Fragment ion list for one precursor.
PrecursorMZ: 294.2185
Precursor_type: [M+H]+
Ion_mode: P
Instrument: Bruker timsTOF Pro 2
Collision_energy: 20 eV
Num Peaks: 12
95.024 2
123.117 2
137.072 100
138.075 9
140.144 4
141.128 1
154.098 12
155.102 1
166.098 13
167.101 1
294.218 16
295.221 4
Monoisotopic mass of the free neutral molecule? 293.2103. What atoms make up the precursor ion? C16H28N3O2+. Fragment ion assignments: 166.098 C8H12N3O+, 154.098 C7H12N3O+, 137.072 C7H9N2O+. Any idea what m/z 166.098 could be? C8H12N3O+. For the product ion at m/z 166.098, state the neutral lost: C8H16O. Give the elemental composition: C16H27N3O2. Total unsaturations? 5. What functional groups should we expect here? amide, pyrazole. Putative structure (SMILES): C1CC(CNC(=O)c2cnn(CCC)c2)C(C(C)(C)C)O1.
